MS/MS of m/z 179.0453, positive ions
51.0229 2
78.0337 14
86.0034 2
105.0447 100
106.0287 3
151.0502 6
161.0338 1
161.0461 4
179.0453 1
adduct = [M+H]+
neutral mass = 178.0378
formula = C8H6N2O3
neutral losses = CO (carbon monoxide) to 151.0502
smiles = O=C(O)c1cccc2[nH]c(=O)[nH]c12
instrument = Orbitrap ID-X
collision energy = NCE 60%
